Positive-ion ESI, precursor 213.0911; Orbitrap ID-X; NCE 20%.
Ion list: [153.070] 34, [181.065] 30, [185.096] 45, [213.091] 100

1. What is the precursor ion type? [M+H-H2O]+
2. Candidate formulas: C14H14O3 (+0.4 ppm), C12H16F2S (+1.3 ppm), C7H14N6OS (-2.6 ppm); 9 CHNOPSFCl formulas within 5 ppm
3. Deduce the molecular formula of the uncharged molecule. C14H14O3
4. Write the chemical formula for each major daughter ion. 185.096 C13H13O+, 181.065 C13H9O+, 153.070 C12H9+
5. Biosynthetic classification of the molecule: Shikimates and Phenylpropanoids / Styrylpyrones
6. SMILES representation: COC1=CC(=O)OC(C=Cc2ccccc2)C1
7. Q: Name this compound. Kawain
8. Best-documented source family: Piperaceae
